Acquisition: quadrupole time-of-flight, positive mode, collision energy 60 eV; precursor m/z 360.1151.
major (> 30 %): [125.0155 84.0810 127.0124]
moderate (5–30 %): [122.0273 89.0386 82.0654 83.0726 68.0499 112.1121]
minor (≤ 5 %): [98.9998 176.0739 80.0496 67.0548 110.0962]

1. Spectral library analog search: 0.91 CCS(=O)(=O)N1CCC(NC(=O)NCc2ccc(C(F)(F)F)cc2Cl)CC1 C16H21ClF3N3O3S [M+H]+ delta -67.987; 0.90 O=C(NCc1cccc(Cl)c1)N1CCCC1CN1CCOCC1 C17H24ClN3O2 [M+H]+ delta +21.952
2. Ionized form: [M+H]+
3. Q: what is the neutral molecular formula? C15H22ClN3O3S
4. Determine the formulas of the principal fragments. 125.0155 C7H6Cl+; 122.0273 C3H8NO2S+; 89.0386 C7H5+; 84.0810 C5H10N+; 83.0726 C5H9N+; 82.0654 C5H8N+; 68.0499 C4H6N+
5. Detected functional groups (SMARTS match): sulfonamide; urea; benzene ring; piperidine; aryl chloride
6. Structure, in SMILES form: CCS(=O)(=O)N1CCC(NC(=O)NCc2ccccc2Cl)CC1
